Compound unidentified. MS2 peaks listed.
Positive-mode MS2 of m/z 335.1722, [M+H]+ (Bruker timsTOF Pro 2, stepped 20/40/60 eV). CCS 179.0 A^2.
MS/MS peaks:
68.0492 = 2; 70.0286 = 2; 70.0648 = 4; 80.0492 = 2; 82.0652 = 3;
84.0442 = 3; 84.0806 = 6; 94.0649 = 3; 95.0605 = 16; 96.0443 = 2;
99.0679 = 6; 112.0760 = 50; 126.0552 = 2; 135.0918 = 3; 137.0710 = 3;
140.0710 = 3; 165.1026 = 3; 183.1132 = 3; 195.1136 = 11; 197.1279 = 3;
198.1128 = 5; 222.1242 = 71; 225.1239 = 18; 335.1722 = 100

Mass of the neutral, [M+H]+ basis: 335.1722 - 1.0073 = 334.1649 Da
Q: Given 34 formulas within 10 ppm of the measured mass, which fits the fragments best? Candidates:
C16H22N4O4 +2.4 ppm, 100%
C14H27N2O5P -2.5 ppm, 100%
C14H19FN8O -5.0 ppm, 100%
C10H23N8O3P +5.5 ppm, 100%
Candidate C16H22N4O4 preferred (+2.4 ppm, RDBE 8); candidates such as C14H27N2O5P achieve the same coverage only with more heteroatom kinds.
Fragment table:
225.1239 C11H17N2O3+, loss of C5H6N2O
222.1242 C11H16N3O2+, loss of C5H7NO2
198.1128 C10H16NO3+, loss of C6H7N3O
195.1136 C10H15N2O2+, loss of C6H8N2O2
135.0918 C8H11N2+, loss of C8H12N2O4
112.0760 C6H10NO+, loss of C10H13N3O3
95.0605 C5H7N2+, loss of C11H16N2O4
84.0806 C5H10N+, loss of C11H13N3O4
70.0648 C4H8N+, loss of C12H15N3O4
Fragment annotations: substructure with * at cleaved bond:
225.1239 *C1CN(Cc2cc(COC)on2)CC(C)O1
222.1242 *CN1CC(C)OC(c2nc(C3CC3)no2)C1
112.0760 *CN1CC(*)OC(C)C1
With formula C16H22N4O4, the structure that explains the spectrum is COCc1cc(CN2CC(C)OC(c3nc(C4CC4)no3)C2)no1.
